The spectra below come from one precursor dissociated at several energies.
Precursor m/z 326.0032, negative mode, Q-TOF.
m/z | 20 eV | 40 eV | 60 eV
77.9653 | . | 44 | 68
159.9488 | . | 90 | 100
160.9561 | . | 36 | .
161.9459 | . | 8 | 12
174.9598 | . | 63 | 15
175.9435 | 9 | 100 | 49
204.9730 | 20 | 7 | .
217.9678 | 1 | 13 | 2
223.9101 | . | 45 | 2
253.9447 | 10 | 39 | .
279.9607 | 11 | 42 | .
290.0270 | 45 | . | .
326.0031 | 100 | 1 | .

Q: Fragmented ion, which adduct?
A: [M-H]-
Q: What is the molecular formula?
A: C11H15Cl2NO4S
Q: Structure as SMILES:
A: Clc1c(Cl)ccc(S(=O)(=O)NC(CC)CO)c1OC
